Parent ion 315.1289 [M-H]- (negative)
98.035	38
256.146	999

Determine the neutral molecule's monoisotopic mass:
316.1358
Candidate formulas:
C16H20N4OS (+1.2 ppm), C8H24N6O3S2 (+3.3 ppm), C16H17FN4O2 (+8.3 ppm); 42 CHNOPSFCl formulas within 10 ppm
Elemental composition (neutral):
C16H20N4OS
Functional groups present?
urea; benzene ring
Give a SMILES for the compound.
CN(C(=O)Nc1nncs1)C1CCC(c2ccccc2)CC1
Which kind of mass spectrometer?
Bruker timsTOF Pro 2
Collision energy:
40 eV
CCS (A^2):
185.5
